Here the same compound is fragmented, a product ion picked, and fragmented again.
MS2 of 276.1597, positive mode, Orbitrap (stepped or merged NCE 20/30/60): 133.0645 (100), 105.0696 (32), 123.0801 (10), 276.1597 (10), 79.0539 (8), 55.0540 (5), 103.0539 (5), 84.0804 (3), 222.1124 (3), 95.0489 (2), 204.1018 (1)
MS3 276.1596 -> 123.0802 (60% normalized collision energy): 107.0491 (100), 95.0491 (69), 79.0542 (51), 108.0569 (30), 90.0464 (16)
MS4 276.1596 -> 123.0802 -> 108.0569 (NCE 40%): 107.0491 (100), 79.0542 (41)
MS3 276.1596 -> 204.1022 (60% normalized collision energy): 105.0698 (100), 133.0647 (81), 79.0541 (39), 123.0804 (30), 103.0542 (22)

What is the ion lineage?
C16H22NO3+ -(C4H8O)-> C12H14NO2+
ADDUCT: [M+H]+
FORMULA: C16H21NO3
SMILES: Cc1ccc(C(=O)N(CCC(=O)O)CC2CC2)cc1C
